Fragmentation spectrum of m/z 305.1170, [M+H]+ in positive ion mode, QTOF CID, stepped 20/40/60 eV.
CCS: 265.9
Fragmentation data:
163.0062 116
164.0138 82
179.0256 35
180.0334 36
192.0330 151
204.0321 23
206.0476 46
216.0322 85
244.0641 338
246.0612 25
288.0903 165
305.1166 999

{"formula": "C15H17ClN4O", "groups": "amide; pyridine; piperidine; aryl chloride", "smiles": "NC(=O)CC1CCN(c2ccc3cc(Cl)cnc3n2)CC1"}
